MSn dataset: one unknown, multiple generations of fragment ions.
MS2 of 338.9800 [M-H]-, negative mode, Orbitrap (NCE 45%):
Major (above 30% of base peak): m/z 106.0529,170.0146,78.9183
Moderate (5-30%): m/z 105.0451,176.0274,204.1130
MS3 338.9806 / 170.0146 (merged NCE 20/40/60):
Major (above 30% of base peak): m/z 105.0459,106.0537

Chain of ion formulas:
C13H12BrN2O2S-, minus C7H6Br gives C6H6N2O2S-
{"formula": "C13H13BrN2O2S", "smiles": "Cc1ccc(NS(=O)(=O)Cc2ccc(Br)cc2)nc1"}
